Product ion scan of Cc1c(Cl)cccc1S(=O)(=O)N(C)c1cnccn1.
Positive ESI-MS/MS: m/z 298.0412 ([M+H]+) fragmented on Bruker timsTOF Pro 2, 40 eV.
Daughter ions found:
Major, > 30 %: [80.037 [C4H4N2+], 109.064]
Moderate, 5–30 %: [108.056 [C5H6N3+], 125.015 [C7H6Cl+]]
Minor, ≤ 5 %: [68.037, 79.029 [C4H3N2+], 79.041, 131.072]
